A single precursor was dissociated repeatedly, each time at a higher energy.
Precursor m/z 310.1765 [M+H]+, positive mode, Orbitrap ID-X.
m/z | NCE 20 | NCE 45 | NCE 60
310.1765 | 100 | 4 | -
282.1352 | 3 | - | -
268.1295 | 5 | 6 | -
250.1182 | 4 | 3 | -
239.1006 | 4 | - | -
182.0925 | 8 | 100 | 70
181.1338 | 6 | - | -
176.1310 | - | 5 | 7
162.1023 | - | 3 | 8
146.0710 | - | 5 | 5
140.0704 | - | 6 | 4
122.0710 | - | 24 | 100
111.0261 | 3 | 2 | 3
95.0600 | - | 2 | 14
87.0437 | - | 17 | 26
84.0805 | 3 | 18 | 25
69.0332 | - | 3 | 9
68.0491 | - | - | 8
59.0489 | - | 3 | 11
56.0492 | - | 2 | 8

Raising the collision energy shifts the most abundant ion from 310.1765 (C15H24N3O4+) to 122.0710 (C6H8N3+).
Assign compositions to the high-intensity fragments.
182.0925 C8H12N3O2+, 122.0710 C6H8N3+, 87.0437 C4H7O2+, 59.0489 C3H7O+
Give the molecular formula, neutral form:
C15H23N3O4
Deduced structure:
C1OCCC1(OC(C)C)c1nnc2n1CCC(C(=O)OC)C2
